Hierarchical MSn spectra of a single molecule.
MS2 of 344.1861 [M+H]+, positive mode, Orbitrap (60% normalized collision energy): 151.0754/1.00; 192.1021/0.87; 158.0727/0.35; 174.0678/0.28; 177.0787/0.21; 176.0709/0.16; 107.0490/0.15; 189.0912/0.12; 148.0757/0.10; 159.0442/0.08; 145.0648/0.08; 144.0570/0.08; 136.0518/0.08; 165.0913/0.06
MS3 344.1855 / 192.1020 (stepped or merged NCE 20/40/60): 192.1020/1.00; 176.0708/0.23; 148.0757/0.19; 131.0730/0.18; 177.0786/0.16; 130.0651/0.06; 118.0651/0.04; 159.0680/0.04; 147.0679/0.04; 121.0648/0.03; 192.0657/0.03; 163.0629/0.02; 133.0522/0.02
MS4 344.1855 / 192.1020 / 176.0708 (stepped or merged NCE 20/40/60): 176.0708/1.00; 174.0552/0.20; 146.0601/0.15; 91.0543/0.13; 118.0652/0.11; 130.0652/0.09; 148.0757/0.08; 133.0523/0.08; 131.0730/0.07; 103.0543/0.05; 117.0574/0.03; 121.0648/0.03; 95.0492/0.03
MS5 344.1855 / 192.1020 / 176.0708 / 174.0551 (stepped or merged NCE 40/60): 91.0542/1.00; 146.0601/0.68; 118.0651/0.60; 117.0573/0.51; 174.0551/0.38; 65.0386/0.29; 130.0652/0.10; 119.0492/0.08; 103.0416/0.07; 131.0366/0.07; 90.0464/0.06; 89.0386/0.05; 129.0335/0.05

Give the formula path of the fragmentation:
C20H26NO4+, minus C9H12O2 gives C11H14NO2+, minus CH4 gives C10H10NO2+, minus H2 gives C10H8NO2+
Formula	C20H25NO4
Class	Benzylisoquinolines
Smiles	COc1ccc(CC2NCCc3cc(OC)c(OC)cc32)cc1OC
Name	Tetrahydropapaverine
